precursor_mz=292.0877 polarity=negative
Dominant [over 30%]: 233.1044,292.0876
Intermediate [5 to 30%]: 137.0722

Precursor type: [M-H]-. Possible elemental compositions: C12H21ClNO3P (+0.7 ppm), C12H15N5O2S (+1.1 ppm), C7H15F4N5OS (+5.6 ppm), C19H16ClN (-7.3 ppm); 35 CHNOPSFCl formulas within 10 ppm. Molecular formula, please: C12H15N5O2S. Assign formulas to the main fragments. 137.0722 C7H9N2O-. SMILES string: CCn1cc(C2OCCC2C(=O)Nc2nncs2)cn1. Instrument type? Bruker timsTOF Pro 2. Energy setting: stepped 20/40/60 eV. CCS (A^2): 168.7.
